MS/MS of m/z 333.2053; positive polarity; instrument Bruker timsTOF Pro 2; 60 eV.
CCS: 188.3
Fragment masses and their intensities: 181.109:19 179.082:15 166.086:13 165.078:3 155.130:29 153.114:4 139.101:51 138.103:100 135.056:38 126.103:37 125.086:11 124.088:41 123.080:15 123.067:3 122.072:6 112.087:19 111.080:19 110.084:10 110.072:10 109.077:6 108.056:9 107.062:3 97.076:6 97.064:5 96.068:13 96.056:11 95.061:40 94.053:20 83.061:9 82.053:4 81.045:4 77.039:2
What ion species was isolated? [M+H]+
m/z 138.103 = C7H12N3+
Which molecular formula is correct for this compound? C16H24N6O2
Calculate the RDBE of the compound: 8
Which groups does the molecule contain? amide, imidazole, pyrazole
Suggested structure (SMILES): CC1Cc2c(C(=O)NCc3cnc(N(C)C)n3C)n[nH]c2C(C)O1
